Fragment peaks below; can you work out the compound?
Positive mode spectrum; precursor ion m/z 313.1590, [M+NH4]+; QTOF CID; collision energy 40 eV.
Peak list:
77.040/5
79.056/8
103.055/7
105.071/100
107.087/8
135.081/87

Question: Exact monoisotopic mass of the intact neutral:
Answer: 295.1242
Question: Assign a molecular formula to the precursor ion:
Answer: C15H25N2O3S+
Question: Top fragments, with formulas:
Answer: 135.081 C9H11O+, 107.087 C8H11+, 105.071 C8H9+, 103.055 C8H7+, 79.056 C6H7+
Question: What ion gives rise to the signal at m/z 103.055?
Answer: C8H7+
Question: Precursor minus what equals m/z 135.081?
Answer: C6H14N2O2S
Question: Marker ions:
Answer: 77.040 = phenyl
Question: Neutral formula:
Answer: C15H21NO3S
Question: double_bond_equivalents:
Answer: 6
Question: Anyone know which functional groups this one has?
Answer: methoxy, nitrile, benzene ring
Question: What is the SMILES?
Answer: COc1ccc(C)cc1CS(=O)(=O)CCC(C)(C)C#N
